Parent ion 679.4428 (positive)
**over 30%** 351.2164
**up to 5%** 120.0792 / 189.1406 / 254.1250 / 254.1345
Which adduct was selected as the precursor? [2M+Na]+. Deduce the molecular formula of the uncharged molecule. C19H28N4O. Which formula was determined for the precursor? C38H56N8NaO2+. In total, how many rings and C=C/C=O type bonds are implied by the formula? 8. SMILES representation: CC12CC(CN1C(=O)NCC1CCN(Cc3ccncc3)CC1)C2. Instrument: Bruker timsTOF Pro 2. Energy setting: 60 eV. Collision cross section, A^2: 257.2.
